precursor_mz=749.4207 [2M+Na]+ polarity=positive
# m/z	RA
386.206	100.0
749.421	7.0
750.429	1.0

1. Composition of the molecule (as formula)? C19H29N3O4
2. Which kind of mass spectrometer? Bruker timsTOF Pro 2
3. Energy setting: 20 eV
4. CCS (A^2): 276.6
